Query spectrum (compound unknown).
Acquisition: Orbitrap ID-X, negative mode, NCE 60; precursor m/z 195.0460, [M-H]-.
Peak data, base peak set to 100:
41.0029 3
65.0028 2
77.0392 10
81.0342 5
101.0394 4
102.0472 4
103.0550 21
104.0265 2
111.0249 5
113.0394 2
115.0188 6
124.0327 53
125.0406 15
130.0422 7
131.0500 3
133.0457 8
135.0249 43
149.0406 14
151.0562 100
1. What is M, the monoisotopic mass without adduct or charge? 196.0536
2. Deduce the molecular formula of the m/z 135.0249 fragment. C8H4FO-
3. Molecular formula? C10H9FO3
4. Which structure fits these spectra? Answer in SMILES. O=C(O)C1COc2ccc(F)cc2C1
